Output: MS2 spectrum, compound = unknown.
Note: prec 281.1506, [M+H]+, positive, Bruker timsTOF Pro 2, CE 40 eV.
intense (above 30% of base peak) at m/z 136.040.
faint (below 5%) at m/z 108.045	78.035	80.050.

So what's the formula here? C14H20N2O4. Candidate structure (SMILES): C(OC)C1CC(OC)CN1C(=O)c1cccn(C)c1=O. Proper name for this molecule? 3-[(2S,4S)-4-methoxy-2-(methoxymethyl)pyrrolidine-1-carbonyl]-1-methyl-1,2-dihydropyridin-2-one.
